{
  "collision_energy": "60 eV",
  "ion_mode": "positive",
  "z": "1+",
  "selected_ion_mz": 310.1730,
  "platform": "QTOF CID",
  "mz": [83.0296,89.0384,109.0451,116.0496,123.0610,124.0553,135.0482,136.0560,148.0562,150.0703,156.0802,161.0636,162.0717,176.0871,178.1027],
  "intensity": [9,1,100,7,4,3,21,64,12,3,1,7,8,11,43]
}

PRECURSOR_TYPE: [M+H]+
Molecular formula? C16H21F2N3O
Enter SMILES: NC(=O)C1CC(F)CN1Cc1c(F)cccc1N1CCCC1
